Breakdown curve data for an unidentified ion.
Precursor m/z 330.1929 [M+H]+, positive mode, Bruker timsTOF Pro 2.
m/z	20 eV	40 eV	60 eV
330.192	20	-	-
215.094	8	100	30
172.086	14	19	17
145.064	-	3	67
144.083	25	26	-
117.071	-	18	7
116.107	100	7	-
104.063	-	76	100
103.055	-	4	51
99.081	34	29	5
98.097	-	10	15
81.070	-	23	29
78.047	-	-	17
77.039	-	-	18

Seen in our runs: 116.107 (C6H14NO+) tops the low-energy scan, 104.063 (C8H8+) tops the high-energy scan.
Which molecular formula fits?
C17H23N5O2
Assigned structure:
N(CC1(C)CCCO1)C(=O)NC(C)c1ccc(-n2ccnn2)cc1
